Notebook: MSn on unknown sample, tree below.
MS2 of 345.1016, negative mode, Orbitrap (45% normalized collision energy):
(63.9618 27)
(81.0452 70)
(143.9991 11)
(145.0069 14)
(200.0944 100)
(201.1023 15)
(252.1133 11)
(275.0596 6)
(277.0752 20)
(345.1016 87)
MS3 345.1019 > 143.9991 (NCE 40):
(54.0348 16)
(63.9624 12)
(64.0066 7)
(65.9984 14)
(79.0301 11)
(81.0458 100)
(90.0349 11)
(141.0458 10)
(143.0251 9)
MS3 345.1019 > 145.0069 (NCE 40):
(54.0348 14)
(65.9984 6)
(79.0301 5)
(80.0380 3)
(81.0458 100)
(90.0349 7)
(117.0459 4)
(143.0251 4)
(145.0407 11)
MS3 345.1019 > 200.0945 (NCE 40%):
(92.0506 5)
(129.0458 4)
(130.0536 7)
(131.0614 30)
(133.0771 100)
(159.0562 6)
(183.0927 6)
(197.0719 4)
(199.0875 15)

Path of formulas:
C16H17N4O3S- -(C12H13N2O)-> C4H4N2O2S-
C16H17N4O3S- -(C12H12N2O)-> C4H5N2O2S-
Which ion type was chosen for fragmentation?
[M-H]-
Formula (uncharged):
C16H18N4O3S
Propose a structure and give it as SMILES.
Cn1cc(S(=O)(=O)Nc2ccc3c(c2)N(C(=O)C2CC2)CC3)cn1
